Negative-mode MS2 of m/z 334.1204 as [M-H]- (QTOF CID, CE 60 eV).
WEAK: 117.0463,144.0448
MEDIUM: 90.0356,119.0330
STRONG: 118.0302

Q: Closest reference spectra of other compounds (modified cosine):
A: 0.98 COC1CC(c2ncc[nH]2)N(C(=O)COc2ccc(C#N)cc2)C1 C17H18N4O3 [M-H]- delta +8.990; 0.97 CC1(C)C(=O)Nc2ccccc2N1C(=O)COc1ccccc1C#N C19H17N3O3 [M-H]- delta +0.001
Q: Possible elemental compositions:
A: C19H17N3O3 (+2.0 ppm), C17H22NO4P (-2.9 ppm), C16H21ClF3NO (+3.9 ppm); 59 CHNOPSFCl formulas within 10 ppm
Q: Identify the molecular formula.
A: C19H17N3O3
Q: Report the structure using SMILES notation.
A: N#Cc1ccccc1OCC(=O)NCC1CC(=O)Nc2ccccc21
